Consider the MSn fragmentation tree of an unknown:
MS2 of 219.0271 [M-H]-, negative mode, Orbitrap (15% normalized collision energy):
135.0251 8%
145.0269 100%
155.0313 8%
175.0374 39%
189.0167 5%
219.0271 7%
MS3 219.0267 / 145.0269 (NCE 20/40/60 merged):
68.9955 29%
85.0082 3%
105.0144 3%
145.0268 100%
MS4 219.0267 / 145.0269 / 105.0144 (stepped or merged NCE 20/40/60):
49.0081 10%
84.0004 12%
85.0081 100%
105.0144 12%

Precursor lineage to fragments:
C9H6F3O3-, minus C2H2O3 gives C7H4F3-, minus F2H2 gives C7H2F-
{"formula": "C9H7F3O3", "smiles": "COc1cc(C(F)(F)F)ccc1C(=O)O"}
